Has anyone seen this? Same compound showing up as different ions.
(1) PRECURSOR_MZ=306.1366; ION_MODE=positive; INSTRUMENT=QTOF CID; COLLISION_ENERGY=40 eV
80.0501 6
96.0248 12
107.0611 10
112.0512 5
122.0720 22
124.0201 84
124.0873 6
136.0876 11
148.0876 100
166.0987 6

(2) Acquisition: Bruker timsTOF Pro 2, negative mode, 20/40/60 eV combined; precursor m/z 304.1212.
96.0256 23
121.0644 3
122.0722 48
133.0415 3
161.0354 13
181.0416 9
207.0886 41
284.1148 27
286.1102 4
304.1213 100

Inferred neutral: 305.1293 from 306.1366 as [M+H]+; 305.1285 from 304.1212 as [M-H]-
formula	C14H16FN5O2
fragments	from the [M-H]- precursor, 284.1148 C14H14N5O2-, 207.0886 C9H11N4O2-, 161.0354 C8H5N2O2-, 122.0722 C6H8N3-, 96.0256 C5H3FN-
smiles	Cc1n[nH]c(C2CCC(CNC(=O)c3ccncc3F)O2)n1
name	3-fluoro-N-{[(2R,5S)-5-(3-methyl-1H-1,2,4-triazol-5-yl)oxolan-2-yl]methyl}pyridine-4-carboxamide
